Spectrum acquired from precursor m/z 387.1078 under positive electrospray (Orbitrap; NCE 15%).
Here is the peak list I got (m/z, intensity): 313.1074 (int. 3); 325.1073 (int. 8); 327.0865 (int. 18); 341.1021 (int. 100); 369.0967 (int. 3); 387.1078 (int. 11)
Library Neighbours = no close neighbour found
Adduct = [M+H]+
Candidate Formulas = C20H18O8 (+0.9 ppm), C12H19F5O8 (+1.3 ppm), C11H18ClF3N8S (-2.7 ppm), C18H24Cl2N2OS (+4.9 ppm); 86 CHNOPSFCl formulas within 5 ppm
Formula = C20H18O8
Fragments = 341.1021 C19H17O6+, 327.0865 C18H15O6+, 325.1073 C19H17O5+
Class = Benzenoids > Benzene and substituted derivatives > Biphenyls and derivatives
Smiles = Oc1c(OC)c(C2=CC(=O)CC(OC)C(=O)O2)cc(O)c1-c1ccc(O)cc1
